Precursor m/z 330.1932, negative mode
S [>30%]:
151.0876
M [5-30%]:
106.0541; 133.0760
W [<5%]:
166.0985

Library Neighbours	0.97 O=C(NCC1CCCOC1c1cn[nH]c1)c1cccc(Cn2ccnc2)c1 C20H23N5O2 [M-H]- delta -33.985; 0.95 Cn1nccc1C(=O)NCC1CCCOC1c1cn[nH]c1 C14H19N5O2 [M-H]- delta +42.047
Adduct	[M-H]-
Neutral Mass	331.2008
Formula	C17H25N5O2
Fragments	166.0985 C8H12N3O-; 151.0876 C8H11N2O-; 133.0760 C8H9N2-; 106.0541 C6H6N2-
Smiles	CCn1nc(C)c(C(=O)NCC2CCCOC2c2cn[nH]c2)c1C
Name	1-ethyl-3,5-dimethyl-N-{[(2R,3S)-2-(1H-pyrazol-4-yl)oxan-3-yl]methyl}-1H-pyrazole-4-carboxamide
Instrument	Bruker timsTOF Pro 2
Collision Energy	40 eV
Ccs	182.6
